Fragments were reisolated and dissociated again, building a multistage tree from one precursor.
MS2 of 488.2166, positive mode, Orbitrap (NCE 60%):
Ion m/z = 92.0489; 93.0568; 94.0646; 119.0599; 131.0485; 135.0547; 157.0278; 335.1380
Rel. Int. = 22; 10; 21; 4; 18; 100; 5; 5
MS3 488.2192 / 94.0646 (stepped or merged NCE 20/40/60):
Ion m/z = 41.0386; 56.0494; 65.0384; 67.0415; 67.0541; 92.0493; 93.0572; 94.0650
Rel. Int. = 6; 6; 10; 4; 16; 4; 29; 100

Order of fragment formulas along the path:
C28H30N3O5+, minus C22H22N2O5 gives C6H8N+
What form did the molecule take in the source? [M+H]+
Empirical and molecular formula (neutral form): C28H29N3O5
Proposed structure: COC(=O)c1[nH]c(C)c(C(O)=C2C(=O)C(=O)N(Cc3cccnc3)C2c2ccc(C(C)C)cc2)c1C
